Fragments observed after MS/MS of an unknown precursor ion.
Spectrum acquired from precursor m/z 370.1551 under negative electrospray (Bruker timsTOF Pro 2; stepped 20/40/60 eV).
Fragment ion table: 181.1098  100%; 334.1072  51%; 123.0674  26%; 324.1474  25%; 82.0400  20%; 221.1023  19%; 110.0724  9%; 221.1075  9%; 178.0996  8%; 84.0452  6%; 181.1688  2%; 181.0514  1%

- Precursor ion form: [M+HCOO]-
- Monoisotopic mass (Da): 325.1572
- Assign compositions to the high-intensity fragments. 324.1474 C14H22N5O2S-; 181.1098 C8H13N4O-; 123.0674 C5H7N4-
- Formula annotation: C14H23N5O2S
- Proposed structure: CCn1cnnc1C1CN(C(=O)NCC2CCCS2)CCO1
